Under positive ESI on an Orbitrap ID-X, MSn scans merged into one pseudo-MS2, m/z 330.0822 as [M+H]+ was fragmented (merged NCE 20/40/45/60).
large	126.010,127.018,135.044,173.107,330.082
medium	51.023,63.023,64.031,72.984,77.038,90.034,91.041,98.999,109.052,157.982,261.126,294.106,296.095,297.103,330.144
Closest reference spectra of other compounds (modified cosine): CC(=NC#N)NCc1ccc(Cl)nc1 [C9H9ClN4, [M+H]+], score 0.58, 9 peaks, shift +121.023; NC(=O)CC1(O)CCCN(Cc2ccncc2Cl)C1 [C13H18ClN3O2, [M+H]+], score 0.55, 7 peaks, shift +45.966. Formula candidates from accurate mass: C16H18Cl2FNO (-0.1 ppm), C17H16ClN3S (-1.3 ppm), C14H19NO4S2 (-1.9 ppm), C14H17ClFN3OS (-4.8 ppm); 36 CHNOPSFCl formulas within 5 ppm. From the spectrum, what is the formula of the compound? C17H16ClN3S. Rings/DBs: 11. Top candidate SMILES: N#Cc1cc2c(nc1SCc1ccc(Cl)nc1)CCCCC2.
